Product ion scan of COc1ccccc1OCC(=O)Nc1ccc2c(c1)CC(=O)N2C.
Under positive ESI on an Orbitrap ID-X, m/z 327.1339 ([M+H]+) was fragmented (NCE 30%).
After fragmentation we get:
{"productMz": [122.0360,125.0594,137.0595,160.0755,175.0864,203.0813,204.0892,327.1328], "i": [39,48,43,40,100,48,79,16], "annotation": ["C7H6O2+","C7H9O2+","C8H9O2+","C10H10NO+","C10H11N2O+","C11H11N2O2+","C11H12N2O2+","C18H19N2O4+"]}
